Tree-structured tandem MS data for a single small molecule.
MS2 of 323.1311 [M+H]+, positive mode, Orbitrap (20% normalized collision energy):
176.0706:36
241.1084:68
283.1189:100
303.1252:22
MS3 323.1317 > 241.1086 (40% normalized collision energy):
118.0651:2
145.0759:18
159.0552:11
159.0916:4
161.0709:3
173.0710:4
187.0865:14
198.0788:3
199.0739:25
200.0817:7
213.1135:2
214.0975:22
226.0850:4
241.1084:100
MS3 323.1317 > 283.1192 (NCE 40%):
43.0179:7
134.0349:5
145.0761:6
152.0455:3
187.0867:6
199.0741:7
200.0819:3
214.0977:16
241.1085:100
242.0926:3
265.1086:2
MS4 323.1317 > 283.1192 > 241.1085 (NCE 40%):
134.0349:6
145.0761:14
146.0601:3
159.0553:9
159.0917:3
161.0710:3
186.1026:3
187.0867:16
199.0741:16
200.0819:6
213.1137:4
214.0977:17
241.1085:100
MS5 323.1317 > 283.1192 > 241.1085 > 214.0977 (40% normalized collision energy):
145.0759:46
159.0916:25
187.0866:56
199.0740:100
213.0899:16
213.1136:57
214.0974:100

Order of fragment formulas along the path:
C15H17F2N4O2+ -(C2H4F2O)-> C13H13N4O+
C15H17F2N4O2+ -(F2H2)-> C15H15N4O2+ -(C2H2O)-> C13H13N4O+ -(CHN)-> C12H12N3O+
Q: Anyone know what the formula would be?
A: C15H16F2N4O2
Q: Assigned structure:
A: CC(=O)Nc1cc(C(=O)Nc2cnn(C)c2C(F)F)ccc1C
